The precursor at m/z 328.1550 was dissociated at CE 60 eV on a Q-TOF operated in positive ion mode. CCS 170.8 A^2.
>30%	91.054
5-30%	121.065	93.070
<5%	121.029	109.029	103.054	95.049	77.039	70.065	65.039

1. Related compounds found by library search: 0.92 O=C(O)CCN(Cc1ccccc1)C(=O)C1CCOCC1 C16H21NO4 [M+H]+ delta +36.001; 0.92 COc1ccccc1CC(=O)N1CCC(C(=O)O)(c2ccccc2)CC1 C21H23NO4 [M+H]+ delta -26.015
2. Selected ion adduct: [M+H]+
3. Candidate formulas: C19H21NO4 (+2.0 ppm), C11H26ClN5O2S (-5.7 ppm), C20H22FNS (+6.2 ppm), C10H20F3N7S (+7.4 ppm); 38 CHNOPSFCl formulas within 10 ppm
4. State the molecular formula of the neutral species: C19H21NO4
5. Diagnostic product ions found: 91.054 = benzyl/tropylium; 77.039 = phenyl
6. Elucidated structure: COc1ccccc1CC(=O)N(C)CC1COc2ccccc2O1
